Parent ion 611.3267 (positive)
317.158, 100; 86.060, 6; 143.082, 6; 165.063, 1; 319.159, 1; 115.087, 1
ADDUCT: [2M+Na]+
FORMULA: C14H22N4O3
FRAGMENTS: 317.158 C14H22N4NaO3+; 143.082 C6H11N2O2+; 86.060 C4H8NO+
RDBE: 6
SMILES: C(c1noc(C2CCCCC2)n1)N1CCOCC1C(N)=O
INSTRUMENT: Bruker timsTOF Pro 2
COLLISION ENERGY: stepped 20/40/60 eV
CCS: 239.0
